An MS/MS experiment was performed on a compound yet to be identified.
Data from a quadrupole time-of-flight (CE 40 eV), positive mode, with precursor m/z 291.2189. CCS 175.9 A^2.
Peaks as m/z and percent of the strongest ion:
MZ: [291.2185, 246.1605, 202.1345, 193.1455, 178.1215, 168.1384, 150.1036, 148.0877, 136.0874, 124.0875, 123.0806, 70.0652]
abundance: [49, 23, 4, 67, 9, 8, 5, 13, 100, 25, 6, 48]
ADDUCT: [M+H]+
NEUTRAL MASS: 290.2107
PRECURSOR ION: C16H27N4O+
FRAGMENTS: 246.1605 C14H20N3O+; 193.1455 C10H17N4+; 136.0874 C7H10N3+; 124.0875 C6H10N3+; 70.0652 C4H8N+
NEUTRAL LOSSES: C2H7N (dimethylamine or ethylamine) to 246.1605
DIAGNOSTIC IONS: 70.0652 = pyrrolinium (proline/pyrrolidine immonium)
FORMULA: C16H26N4O
RDBE: 6
GROUPS: tertiary amine, aniline nitrogen, pyrrolidine, pyrimidine
SMILES: Cc1cc(N2CC(N(C)C)C3(CCOCC3)C2)nc(C)n1
